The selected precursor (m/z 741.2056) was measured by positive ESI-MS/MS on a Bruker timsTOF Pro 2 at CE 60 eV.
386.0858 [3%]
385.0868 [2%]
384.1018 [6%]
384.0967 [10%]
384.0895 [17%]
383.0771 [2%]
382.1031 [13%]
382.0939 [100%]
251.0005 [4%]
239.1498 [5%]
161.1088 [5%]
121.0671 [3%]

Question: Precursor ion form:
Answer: [2M+Na]+
Question: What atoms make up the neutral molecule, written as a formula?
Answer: C15H22ClN3O3S
Question: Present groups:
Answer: sulfonamide, urea, benzene ring, piperidine, aryl chloride
Question: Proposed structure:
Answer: CCS(=O)(=O)N1CCC(NC(=O)NCc2ccccc2Cl)CC1
Question: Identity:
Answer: 1-[(2-chlorophenyl)methyl]-3-[1-(ethanesulfonyl)piperidin-4-yl]urea
